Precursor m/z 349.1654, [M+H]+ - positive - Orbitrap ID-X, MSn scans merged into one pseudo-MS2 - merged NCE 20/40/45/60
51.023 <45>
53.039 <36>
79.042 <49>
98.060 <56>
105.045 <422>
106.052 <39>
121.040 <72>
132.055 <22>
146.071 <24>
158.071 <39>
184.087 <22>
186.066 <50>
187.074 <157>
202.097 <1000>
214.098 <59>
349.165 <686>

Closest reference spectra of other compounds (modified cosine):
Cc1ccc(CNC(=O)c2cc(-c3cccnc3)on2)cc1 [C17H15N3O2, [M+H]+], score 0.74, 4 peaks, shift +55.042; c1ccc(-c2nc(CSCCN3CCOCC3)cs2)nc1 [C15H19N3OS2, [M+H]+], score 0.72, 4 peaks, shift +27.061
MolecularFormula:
C20H20N4O2
Fragment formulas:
214.098 C12H12N3O+, 202.097 C11H12N3O+, 187.074 C10H9N3O+, 186.066 C10H8N3O+, 158.071 C9H8N3+, 121.040 C6H5N2O+, 105.045 C6H5N2+, 79.042 C5H5N+
Total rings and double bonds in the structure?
13
Q: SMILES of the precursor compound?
n1ccc(-c2nc(CC)cc(=O)n2CC(=O)Nc2ccccc2C)cc1
